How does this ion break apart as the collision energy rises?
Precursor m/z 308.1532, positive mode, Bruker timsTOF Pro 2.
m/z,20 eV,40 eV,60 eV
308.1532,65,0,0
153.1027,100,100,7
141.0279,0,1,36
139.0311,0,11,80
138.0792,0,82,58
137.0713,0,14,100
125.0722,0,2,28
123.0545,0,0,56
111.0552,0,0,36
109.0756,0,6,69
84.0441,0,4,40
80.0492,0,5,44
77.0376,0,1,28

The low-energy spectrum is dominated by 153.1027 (C8H13N2O+), the high-energy spectrum by 137.0713 (C7H9N2O+).
ADDUCT	[M+H]+
FORMULA	C16H22ClN3O
SMILES	CCc1nn(C)c(OC)c1CNCc1ccc(C)c(Cl)c1
